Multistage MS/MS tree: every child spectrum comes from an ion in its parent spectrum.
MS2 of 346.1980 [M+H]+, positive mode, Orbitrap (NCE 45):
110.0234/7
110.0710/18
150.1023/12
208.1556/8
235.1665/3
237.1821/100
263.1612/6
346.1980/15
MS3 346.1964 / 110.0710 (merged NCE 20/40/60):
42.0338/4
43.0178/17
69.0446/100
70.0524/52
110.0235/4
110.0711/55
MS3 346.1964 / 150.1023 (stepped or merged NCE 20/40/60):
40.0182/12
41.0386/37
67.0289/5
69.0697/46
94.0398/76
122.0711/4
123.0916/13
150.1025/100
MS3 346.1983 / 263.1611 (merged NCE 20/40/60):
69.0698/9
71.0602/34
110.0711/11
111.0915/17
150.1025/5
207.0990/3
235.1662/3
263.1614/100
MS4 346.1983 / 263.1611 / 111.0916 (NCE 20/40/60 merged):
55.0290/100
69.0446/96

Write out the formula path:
C16H24N7O2+, minus C4H5NO gives C12H19N6O+
{"formula": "C16H23N7O2", "smiles": "Cc1oncc1C(=O)NCc1nc(N(C)C)nc(N2CCCCC2)n1"}
